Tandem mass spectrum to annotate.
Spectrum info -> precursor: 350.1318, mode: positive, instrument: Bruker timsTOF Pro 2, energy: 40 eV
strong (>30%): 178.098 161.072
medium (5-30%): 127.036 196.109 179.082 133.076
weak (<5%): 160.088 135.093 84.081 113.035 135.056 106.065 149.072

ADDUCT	[M+H]+
FRAGMENTS	133.076 C8H9N2+; 127.036 C7H5F2+
FORMULA	C17H17F2N3O3
GROUPS	carboxylic acid, amide, benzene ring, piperidine, pyrazole, aryl fluoride
SMILES	O=C(O)c1cn[nH]c1C1CCCCN1C(=O)Cc1ccc(F)cc1F
